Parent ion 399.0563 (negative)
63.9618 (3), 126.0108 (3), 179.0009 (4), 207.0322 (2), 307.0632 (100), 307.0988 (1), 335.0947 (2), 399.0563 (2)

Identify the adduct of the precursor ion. [M-H]-. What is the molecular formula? C20H17ClN2O3S. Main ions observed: 307.0632 C18H12ClN2O-; 179.0009 C8H4ClN2O-. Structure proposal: C1CCN(c2cc(NC(=O)c3cccc4ccccc34)ccc2Cl)S1(=O)=O. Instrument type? Orbitrap ID-X. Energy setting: 45% (normalized).
